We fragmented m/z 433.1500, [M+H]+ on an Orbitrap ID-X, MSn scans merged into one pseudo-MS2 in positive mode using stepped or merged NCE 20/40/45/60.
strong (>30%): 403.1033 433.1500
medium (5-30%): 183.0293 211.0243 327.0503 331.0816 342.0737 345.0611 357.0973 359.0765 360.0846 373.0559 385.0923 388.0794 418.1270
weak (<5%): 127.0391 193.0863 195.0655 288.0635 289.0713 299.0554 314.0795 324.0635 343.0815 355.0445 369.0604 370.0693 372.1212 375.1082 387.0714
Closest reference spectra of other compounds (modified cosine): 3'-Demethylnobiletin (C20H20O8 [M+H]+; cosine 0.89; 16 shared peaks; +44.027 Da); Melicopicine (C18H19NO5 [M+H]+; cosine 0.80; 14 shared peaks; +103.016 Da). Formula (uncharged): C22H24O9. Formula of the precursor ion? C22H25O9+. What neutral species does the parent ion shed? CH3 (a methyl radical) to 418.1270. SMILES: COc1cc(-c2oc3c(OC)c(OC)cc(OC)c3c(=O)c2OC)cc(OC)c1OC. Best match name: Hibiscetin heptamethyl ether. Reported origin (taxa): Murraya paniculata, Murraya exotica.
